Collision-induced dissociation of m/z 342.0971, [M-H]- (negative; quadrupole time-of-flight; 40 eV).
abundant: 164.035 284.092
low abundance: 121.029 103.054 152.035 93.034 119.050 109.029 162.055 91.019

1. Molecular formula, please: C18H17NO6
2. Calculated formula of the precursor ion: C18H16NO6-
3. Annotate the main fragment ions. 284.092 C16H14NO4-, 164.035 C8H6NO3-
4. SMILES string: c1cc2c(cc1C(=O)NCCc1ccc(OCC(=O)O)cc1)OCO2
